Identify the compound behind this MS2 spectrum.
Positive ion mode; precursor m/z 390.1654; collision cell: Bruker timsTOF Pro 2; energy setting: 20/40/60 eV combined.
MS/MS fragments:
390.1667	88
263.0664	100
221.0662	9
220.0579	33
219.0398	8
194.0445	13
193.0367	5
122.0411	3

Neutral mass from [M+H]+: 390.1654 - 1.0073 = 389.1581 Da.
Of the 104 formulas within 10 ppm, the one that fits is C20H24FN3O2S (+2.0 ppm, RDBE 10).
Fragment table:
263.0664 C13H12FN2OS+, loss of C7H13NO
220.0579 C12H11FNS+, loss of C8H14N2O2
219.0398 C11H8FN2S+, loss of C9H17NO2
194.0445 C10H9FNS+, loss of C10H16N2O2
Our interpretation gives N-{1-[2-(4-fluorophenyl)-4-methyl-1,3-thiazol-5-yl]ethyl}-5-oxa-8-azaspiro[3.5]nonane-8-carboxamide (C20H24FN3O2S): C1CCC12CN(C(=O)NC(C)c1sc(-c3ccc(F)cc3)nc1C)CCO2
